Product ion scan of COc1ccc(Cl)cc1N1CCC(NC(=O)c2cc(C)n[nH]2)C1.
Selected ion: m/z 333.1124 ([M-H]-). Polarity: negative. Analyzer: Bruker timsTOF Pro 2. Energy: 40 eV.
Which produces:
81.0461 (70, C4H5N2-), 124.0508 (100, C5H6N3O-), 140.9985 (93), 150.0660 (10, C7H8N3O-), 151.9905 (16, C7H3ClNO-), 164.0829 (37, C8H10N3O-), 192.0223 (14, C10H7ClNO-), 194.0372 (32, C10H9ClNO-)
CCS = 185.5
